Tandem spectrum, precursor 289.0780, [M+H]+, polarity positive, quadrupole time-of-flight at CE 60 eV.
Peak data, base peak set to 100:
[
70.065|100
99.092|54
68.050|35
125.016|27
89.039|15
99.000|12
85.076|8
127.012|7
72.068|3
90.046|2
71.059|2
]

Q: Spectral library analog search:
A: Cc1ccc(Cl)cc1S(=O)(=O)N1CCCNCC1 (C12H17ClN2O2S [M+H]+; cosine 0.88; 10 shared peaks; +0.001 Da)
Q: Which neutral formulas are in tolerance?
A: C9H20O6S2 (+2.1 ppm), C12H17ClN2O2S (+2.8 ppm), C10H22ClO3PS (-3.0 ppm), C8H21N2O3PS2 (-8.3 ppm); 53 CHNOPSFCl formulas within 10 ppm
Q: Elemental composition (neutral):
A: C12H17ClN2O2S
Q: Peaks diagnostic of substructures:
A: 125.016 = chlorobenzyl; 70.065 = pyrrolinium (proline/pyrrolidine immonium)
Q: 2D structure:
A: Cc1ccc(Cl)cc1S(=O)(=O)N(C)C1CCNC1
